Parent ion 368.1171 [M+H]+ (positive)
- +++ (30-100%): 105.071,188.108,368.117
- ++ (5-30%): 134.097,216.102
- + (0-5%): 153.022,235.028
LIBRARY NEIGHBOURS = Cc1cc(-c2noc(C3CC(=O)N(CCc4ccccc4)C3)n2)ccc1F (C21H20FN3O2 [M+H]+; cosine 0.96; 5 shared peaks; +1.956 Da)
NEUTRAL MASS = 367.1088
FORMULA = C20H18ClN3O2
FRAGMENTS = 188.108 C12H14NO+, 134.097 C9H12N+, 105.071 C8H9+
SMILES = O=C1CC(c2nc(-c3ccccc3Cl)no2)CN1CCc1ccccc1
INSTRUMENT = Bruker timsTOF Pro 2
COLLISION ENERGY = 20 eV
CCS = 182.6
